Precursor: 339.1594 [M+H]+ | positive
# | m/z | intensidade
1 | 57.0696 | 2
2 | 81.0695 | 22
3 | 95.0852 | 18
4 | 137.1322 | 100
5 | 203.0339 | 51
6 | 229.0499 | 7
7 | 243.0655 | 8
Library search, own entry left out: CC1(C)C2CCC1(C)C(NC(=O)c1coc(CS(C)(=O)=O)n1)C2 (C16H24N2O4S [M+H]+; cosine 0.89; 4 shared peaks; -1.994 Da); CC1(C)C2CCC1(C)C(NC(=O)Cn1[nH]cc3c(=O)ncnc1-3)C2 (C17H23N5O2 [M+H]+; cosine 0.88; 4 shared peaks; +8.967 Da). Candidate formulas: C12H24FN4O4P (+0.6 ppm), C21H22O4 (+0.9 ppm), C16H25F3O2S (-1.8 ppm), C11H20F2N6O4 (+2.1 ppm), C13H26N2O6S (+2.9 ppm); 24 CHNOPSFCl formulas within 5 ppm. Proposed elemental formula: C21H22O4. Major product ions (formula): 243.0655 C14H11O4+; 203.0339 C11H7O4+; 137.1322 C10H17+; 81.0695 C6H9+. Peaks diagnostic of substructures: 57.0696 = butyl cation. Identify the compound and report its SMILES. CC(C)=CCCC(C)=CCOc1c2occc2cc2ccc(=O)oc12. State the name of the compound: 8-geranyloxypsoralen. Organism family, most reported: Apiaceae. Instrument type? Orbitrap ID-X. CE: 15% (normalized).
